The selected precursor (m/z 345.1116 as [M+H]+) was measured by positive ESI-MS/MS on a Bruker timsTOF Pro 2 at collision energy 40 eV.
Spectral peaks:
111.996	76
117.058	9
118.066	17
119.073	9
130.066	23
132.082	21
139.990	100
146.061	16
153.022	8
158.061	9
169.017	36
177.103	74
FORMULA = C17H17ClN4O2
SMILES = CN1C(=O)CC(CNC(=O)c2ccc(Cl)cn2)C1c1cccnc1
